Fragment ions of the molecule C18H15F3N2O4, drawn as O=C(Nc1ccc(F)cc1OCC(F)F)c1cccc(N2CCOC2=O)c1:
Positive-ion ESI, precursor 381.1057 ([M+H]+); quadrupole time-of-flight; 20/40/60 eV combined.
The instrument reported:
77.039 3 C6H5+
79.054 3 C6H7+
91.055 16
105.034 3 C7H5O+
106.066 10 C7H8N+
116.050 3 C8H6N+
117.058 8 C8H7N+
118.065 4 C8H8N+
134.060 7 C8H8NO+
162.056 23 C9H8NO2+
190.051 100
381.107 26 C18H16F3N2O4+
